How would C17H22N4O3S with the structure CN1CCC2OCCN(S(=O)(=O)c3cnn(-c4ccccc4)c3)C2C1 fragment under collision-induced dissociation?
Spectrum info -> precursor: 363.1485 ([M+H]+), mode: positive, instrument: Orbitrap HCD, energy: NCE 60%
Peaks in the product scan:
58.065,1000 = C3H8N+
96.080,851 = C6H10N+
104.049,660
115.054,576
207.022,427 = C9H7N2O2S+
83.073,382 = C5H9N+
70.065,298 = C4H8N+
82.065,287 = C5H8N+
94.065,222 = C6H8N+
56.049,221 = C3H6N+
137.107,185 = C8H13N2+
125.107,172 = C7H13N2+
44.049,162 = C2H6N+
68.049,154 = C4H6N+
112.075,143 = C6H10NO+
42.034,140 = C2H4N+
